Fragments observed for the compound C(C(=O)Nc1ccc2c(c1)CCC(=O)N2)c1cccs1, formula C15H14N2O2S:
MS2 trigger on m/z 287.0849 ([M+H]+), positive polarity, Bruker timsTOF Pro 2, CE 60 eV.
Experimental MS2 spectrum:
dominant (>30%): [97.011 116.050 117.057 133.077 147.056 161.071 162.080]
intermediate (5-30%): [91.055 93.058 94.066 106.065 107.062 107.074 118.066 119.061 121.076 128.049 143.062 145.075 171.055]
Collision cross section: 174.5
